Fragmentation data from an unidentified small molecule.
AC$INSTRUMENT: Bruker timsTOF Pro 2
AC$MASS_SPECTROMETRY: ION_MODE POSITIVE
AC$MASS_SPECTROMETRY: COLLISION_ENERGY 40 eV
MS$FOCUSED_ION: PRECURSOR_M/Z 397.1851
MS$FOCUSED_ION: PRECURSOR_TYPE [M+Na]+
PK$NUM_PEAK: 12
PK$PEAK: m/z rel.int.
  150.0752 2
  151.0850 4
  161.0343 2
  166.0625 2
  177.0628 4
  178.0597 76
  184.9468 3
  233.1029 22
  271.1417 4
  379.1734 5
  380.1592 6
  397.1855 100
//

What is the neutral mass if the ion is [M+Na]+? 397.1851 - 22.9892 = 374.1959 Da.
Candidate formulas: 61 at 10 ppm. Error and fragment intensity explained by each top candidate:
C19H26N4O4 +1.3 ppm, 97%
C16H27FN4O5 -1.8 ppm, 96%
C17H31N2O5P -3.2 ppm, 98%
C17H23FN8O -5.4 ppm, 97%
C19H26F4N2O -6.0 ppm, 97%
Coverage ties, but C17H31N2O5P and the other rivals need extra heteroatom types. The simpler C19H26N4O4 is right (+1.3 ppm; RDBE 9).
Top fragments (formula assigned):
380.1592 C19H23N3NaO4+, loss of ammonia (H3N)
379.1734 C19H24N4NaO3+, loss of water (H2O)
271.1417 C14H20N2NaO2+, loss of C5H6N2O2
233.1029 C11H13N4O2+, loss of C8H13NaO2
178.0597 C6H9N3NaO2+, loss of C13H17NO2
177.0628 C7H10N2NaO2+, loss of C12H16N2O2
151.0850 C6H12N2NaO+, loss of C13H14N2O3
Matched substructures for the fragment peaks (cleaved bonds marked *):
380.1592 *C(=O)NC1(C(=O)N2CCN(C(=O)COc3cc(C)cc(C)c3)CC2)CC1
271.1417 *N1CCN(C(=O)COc2cc(C)cc(C)c2)CC1
177.0628 *CC(=O)N1CCN(C(*)=O)CC1
151.0850 *CC(=O)N1CCN(*)CC1
Result: (1-{4-[2-(3,5-dimethylphenoxy)acetyl]piperazine-1-carbonyl}cyclopropyl)urea | C19H26N4O4 | Cc1cc(C)cc(OCC(=O)N2CCN(C(=O)C3(NC(N)=O)CC3)CC2)c1
